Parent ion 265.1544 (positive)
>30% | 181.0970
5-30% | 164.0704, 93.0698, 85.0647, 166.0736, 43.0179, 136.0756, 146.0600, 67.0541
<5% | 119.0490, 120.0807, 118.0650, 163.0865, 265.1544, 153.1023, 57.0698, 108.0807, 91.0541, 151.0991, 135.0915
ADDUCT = [M+H]+
FORMULA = C14H20N2O3
FRAGMENTS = 181.0970 C9H13N2O2+, 166.0736 C8H10N2O2+, 164.0704 C9H10NO2+, 146.0600 C9H8NO+, 136.0756 C8H10NO+, 85.0647 C5H9O+, 67.0541 C5H7+, 43.0179 C2H3O+
RDBE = 6
SMILES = CC(C)c1cc(C(=O)NC2(C)CCOC2)cc(=O)[nH]1
INSTRUMENT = Orbitrap ID-X
COLLISION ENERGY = NCE 45
